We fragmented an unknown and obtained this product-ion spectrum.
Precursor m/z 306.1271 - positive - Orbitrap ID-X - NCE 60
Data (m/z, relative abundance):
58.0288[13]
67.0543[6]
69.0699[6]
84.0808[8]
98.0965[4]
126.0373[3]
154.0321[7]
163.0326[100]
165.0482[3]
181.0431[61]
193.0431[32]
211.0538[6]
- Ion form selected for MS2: [M+H]+
- neutral_monoisotopic_mass: 305.1198
- Major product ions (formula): 193.0431 C9H9N2OS+, 181.0431 C8H9N2OS+, 163.0326 C8H7N2S+, 98.0965 C6H12N+, 84.0808 C5H10N+, 69.0699 C5H9+, 67.0543 C5H7+, 58.0288 C2H4NO+
- Label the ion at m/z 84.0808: C5H10N+
- Determine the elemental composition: C15H19N3O2S
- Common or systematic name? N-cyclopentyl-2-(5,6-dimethyl-4-oxothieno[2,3-d]pyrimidin-3(4H)-yl)acetamide
- Structure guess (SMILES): Cc1sc2ncn(CC(=O)NC3CCCC3)c(=O)c2c1C
